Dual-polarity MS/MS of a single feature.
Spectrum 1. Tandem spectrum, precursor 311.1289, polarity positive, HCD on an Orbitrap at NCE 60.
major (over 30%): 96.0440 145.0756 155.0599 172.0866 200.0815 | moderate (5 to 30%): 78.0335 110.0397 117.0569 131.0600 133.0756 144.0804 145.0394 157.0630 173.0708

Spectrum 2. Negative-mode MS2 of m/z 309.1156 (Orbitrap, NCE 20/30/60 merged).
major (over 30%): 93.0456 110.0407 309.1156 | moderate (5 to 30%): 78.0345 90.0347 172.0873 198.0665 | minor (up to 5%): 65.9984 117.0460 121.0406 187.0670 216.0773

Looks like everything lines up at 310.1216 from 311.1289 as [M+H]+, 310.1229 from 309.1156 as [M-H]- neutral.
formula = C17H15FN4O
fragments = from the [M+H]+ precursor, 200.0815 C11H10N3O+; 172.0866 C10H10N3+; 157.0630 C9H7N3+; 155.0599 C10H7N2+; 78.0335 C5H4N+
smiles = c1nn(-c2ccccn2)c(CC)c1C(=O)Nc1cccc(F)c1
